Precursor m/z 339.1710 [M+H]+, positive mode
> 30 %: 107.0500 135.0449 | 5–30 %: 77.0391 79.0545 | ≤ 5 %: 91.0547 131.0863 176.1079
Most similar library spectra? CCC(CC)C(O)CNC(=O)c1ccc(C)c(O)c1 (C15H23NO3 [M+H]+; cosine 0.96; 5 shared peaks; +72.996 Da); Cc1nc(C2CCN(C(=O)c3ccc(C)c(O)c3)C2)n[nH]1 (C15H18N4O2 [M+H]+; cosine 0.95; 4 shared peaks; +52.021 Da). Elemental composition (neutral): C20H22N2O3. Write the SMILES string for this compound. Cc1c(O)cccc1C(=O)NCC1CC(=O)N(C)C1c1ccccc1. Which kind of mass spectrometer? Bruker timsTOF Pro 2. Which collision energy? 40 eV. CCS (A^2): 184.8.
